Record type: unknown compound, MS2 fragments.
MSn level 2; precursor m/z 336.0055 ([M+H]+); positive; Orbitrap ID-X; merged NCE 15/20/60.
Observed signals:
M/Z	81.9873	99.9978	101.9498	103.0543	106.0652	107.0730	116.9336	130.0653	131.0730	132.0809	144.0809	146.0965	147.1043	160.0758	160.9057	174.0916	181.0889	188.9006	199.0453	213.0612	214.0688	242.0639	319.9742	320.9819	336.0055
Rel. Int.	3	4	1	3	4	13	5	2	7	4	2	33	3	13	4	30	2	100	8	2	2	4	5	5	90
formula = C15H14BrNOS
smiles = CN(C)c1ccc(C=CC(=O)c2ccc(Br)s2)cc1
